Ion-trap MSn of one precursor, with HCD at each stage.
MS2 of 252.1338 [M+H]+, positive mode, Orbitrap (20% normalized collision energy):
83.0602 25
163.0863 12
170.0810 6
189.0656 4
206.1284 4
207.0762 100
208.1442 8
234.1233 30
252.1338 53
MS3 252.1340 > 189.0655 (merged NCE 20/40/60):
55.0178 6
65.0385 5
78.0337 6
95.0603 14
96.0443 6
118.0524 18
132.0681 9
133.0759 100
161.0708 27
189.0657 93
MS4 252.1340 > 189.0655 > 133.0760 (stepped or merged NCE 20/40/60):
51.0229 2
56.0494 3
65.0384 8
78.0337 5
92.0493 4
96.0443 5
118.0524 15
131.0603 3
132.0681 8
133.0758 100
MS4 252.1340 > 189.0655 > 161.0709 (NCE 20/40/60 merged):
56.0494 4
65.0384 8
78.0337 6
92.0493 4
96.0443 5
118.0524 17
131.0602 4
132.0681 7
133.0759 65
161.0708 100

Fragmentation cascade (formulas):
C12H18N3O3+ -(C2H9NO)-> C10H9N2O2+ -(C2O2)-> C8H9N2+
C12H18N3O3+ -(C2H9NO)-> C10H9N2O2+ -(CO)-> C9H9N2O+
Question: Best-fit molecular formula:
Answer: C12H17N3O3
Question: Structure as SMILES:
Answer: CCN1C(=O)CCC(C(=O)O)C1c1nccn1C
